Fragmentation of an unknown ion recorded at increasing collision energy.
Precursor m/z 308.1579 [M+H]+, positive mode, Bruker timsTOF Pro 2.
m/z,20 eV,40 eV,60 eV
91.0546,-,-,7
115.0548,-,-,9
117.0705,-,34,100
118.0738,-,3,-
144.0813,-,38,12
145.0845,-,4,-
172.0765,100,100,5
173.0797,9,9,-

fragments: 172.0765 C11H10NO+, 144.0813 C10H10N+
formula: C16H19F2N3O
smiles: Cc1cc(C)c2cc(C(=O)N3CCNCC3C(F)F)[nH]c2c1
